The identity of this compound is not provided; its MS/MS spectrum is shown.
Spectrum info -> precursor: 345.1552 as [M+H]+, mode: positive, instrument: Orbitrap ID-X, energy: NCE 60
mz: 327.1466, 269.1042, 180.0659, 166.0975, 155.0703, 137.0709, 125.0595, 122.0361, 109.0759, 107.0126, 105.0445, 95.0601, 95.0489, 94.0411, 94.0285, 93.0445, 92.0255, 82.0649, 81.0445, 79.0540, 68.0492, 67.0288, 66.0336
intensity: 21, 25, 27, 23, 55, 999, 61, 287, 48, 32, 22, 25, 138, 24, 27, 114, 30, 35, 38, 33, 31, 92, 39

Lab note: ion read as [M+H]+, so M = 345.1552 - 1.0073 = 344.1479 Da.
Considering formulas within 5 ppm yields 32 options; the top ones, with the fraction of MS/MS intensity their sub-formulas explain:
C17H20N4O4 -1.5 ppm, 100%
C10H20N10O2S -3.5 ppm, 100%
C14H21FN4O5 -4.9 ppm, 100%
Fragment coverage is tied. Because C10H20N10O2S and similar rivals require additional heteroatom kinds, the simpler C17H20N4O4 is chosen (-1.5 ppm; RDBE 10).
Observed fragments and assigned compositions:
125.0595 C7H9O2+, loss of C10H12N4O2
122.0361 C7H6O2+, loss of C10H15N4O2
95.0489 C6H7O+, loss of C11H14N4O3
81.0445 C4H5N2+, loss of C13H16N2O4
79.0540 C6H7+, loss of C11H14N4O4
68.0492 C4H6N+, loss of C13H15N3O4
66.0336 C4H4N+, loss of C13H17N3O4
Observed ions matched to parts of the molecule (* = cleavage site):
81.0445 *c1cc(*)ncn1
What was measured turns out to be COc1cc(NC(=O)c2cc(N3CCOCC3)ncn2)cc(OC)c1, i.e. C17H20N4O4.
